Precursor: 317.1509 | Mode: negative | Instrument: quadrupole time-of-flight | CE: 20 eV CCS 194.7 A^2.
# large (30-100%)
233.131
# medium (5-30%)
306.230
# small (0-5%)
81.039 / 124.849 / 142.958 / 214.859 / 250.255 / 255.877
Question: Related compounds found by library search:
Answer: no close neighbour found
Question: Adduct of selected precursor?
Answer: [M-H]-
Question: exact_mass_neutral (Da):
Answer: 318.1580
Question: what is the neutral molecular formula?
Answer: C17H22N2O4
Question: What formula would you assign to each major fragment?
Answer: 233.131 C13H17N2O2-
Question: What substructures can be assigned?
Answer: lactone; amide; benzene ring
Question: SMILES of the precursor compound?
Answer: CC(C)(C)c1ccc(C(=O)NCC(=O)NC2COC(=O)C2)cc1
